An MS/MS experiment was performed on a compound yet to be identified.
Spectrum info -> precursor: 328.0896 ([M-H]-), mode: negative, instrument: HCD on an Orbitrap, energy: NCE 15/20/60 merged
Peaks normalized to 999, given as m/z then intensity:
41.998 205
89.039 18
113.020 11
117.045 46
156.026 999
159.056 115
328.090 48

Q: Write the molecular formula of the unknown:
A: C17H13F2N3O2
Q: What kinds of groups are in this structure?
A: amide, benzene ring, aryl fluoride
Q: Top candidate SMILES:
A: O=C(NCCc1nnc(-c2ccccc2)o1)c1ccc(F)c(F)c1
